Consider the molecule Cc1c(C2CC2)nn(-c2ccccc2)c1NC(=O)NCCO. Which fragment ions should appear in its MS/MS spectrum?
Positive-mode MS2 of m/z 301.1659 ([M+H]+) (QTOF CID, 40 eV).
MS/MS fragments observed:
5-30%: 94.0659, 118.0656, 120.0813, 145.0770, 172.0904, 173.0951, 182.0846, 212.0826. above 30% of base peak: 130.0658, 132.0703, 214.1344, 240.1134.
CCS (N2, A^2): 172.7
